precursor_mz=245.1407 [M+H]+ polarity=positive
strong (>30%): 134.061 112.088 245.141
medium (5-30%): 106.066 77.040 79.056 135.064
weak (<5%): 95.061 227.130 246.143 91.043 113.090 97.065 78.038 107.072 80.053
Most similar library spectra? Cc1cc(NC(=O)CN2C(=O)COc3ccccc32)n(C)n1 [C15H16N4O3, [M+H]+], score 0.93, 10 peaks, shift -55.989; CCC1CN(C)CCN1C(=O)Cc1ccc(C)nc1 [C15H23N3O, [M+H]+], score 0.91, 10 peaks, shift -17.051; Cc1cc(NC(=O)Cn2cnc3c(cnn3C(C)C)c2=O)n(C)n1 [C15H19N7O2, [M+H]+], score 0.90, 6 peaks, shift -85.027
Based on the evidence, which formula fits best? C13H16N4O
Fragment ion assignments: 134.061 C8H8NO+; 112.088 C5H10N3+; 106.066 C7H8N+
What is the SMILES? Cc1cncc(CC(=O)Nc2[nH]nc(C)c2C)c1
What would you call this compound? N-(3,4-dimethyl-1H-pyrazol-5-yl)-2-(5-methylpyridin-3-yl)acetamide
MS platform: Bruker timsTOF Pro 2
CE: stepped 20/40/60 eV
